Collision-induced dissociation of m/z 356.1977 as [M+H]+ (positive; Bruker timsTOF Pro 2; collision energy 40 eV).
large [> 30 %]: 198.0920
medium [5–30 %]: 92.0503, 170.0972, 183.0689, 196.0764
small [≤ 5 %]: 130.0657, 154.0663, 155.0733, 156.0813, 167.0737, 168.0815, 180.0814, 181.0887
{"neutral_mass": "355.1896", "precursor_ion": "C20H26N3O3+", "fragments": "198.0920 C13H12NO+; 196.0764 C13H10NO+; 183.0689 C12H9NO+; 170.0972 C12H12N+; 92.0503 C6H6N+", "formula": "C20H25N3O3", "groups": "amide; alcohol; tertiary amine; benzene ring; pyridine; piperidine", "smiles": "c1(COc2ccccc2CN2CCCC(O)(CC(N)=O)C2)ccccn1"}
